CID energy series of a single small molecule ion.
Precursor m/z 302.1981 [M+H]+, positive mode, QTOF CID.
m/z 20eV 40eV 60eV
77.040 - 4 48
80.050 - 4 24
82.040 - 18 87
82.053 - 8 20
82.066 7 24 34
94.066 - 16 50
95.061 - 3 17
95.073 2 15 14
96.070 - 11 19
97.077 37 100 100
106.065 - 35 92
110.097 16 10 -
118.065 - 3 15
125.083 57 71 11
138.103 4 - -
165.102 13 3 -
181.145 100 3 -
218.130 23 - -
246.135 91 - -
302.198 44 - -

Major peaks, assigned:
246.135 C12H16N5O+, 181.145 C9H17N4+, 165.102 C9H13N2O+, 125.083 C5H9N4+, 118.065 C8H8N+, 106.065 C7H8N+, 95.061 C5H7N2+, 94.066 C6H8N+
Provide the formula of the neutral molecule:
C16H23N5O
Predicted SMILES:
c1cccc(NC(=O)CN(C)Cc2cn(C(C)(C)C)nn2)c1
